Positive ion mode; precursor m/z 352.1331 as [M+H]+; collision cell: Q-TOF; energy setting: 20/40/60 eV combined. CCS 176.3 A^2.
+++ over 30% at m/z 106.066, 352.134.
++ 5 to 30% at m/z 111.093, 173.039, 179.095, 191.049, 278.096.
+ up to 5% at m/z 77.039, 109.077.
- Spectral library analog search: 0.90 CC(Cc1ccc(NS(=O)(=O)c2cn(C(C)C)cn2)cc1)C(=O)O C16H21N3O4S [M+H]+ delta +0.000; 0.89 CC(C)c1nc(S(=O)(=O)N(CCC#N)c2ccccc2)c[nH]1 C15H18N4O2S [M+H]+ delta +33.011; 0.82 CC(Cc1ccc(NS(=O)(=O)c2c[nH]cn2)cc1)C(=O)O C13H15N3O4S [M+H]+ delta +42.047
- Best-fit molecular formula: C16H21N3O4S
- Composition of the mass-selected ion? C16H22N3O4S+
- Product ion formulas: 278.096 C13H16N3O2S+; 179.095 C10H13NO2+; 106.066 C7H8N+
- Compute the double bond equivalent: 8
- Best-matching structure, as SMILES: CCn1cc(S(=O)(=O)Nc2ccc(CC(C)C(=O)O)cc2)nc1C
